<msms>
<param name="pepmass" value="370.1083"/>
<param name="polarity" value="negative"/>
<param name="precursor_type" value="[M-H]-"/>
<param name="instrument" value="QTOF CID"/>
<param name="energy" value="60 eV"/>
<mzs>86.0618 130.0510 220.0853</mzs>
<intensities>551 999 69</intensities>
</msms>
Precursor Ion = C15H20N3O6S-
Fragments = 130.0510 C5H8NO3-, 86.0618 C4H8NO-
Formula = C15H21N3O6S
Rdbe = 7
Groups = aniline nitrogen; sulfonamide; carbamate; benzene ring; morpholine
Smiles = O=C(Oc1cccc(NS(=O)(=O)N2CCOCC2)c1)N1CCOCC1
Name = 3-[(morpholine-4-sulfonyl)amino]phenyl morpholine-4-carboxylate
